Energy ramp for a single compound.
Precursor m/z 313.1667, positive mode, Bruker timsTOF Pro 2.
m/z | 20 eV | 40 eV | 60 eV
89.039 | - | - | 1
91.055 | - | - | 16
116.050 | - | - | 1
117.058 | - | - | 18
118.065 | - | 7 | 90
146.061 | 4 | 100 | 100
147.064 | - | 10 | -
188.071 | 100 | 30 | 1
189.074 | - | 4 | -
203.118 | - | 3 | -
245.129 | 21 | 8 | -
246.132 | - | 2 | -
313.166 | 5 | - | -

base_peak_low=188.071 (C11H10NO2+); base_peak_high=146.061 (C9H8NO+)
1. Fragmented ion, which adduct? [M+H]+
2. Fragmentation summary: 245.129 C14H17N2O2+; 188.071 C11H10NO2+; 146.061 C9H8NO+; 118.065 C8H8N+; 117.058 C8H7N+; 91.055 C7H7+
3. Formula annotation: C17H20N4O2
4. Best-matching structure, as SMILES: c1cnn(CC(C)NC(=O)c2ccc3c(c2)CCN3C(C)=O)c1
